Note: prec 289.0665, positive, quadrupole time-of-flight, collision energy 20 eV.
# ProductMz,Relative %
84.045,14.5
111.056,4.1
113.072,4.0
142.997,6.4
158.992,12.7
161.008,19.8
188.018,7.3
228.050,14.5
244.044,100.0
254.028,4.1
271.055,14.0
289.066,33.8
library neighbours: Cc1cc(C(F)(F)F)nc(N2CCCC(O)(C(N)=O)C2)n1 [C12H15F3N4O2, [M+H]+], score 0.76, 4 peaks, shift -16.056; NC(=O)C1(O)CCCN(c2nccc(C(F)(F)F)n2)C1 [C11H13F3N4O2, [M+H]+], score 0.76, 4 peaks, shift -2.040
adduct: [M+H]+
neutral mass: 288.0580
formula: C11H13FN2O4S
fragments: 244.044 C10H11FNO3S+; 228.050 C10H11FNO2S+; 161.008 C6H6FO2S+
smiles: O=S(=O)(c1ccccc1F)N1CCC(O)(C(N)=O)C1
